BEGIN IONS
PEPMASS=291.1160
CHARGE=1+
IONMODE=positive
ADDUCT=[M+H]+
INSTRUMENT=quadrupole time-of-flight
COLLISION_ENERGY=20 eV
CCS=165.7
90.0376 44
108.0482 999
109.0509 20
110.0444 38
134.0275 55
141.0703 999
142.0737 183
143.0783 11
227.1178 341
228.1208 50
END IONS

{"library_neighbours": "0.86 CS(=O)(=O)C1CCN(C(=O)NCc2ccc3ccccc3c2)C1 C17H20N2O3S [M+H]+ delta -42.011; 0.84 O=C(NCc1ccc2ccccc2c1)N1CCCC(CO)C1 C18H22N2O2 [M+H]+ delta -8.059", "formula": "C15H18N2O2S", "smiles": "O=S(C)CCNC(=O)NCc1ccc2ccccc2c1"}
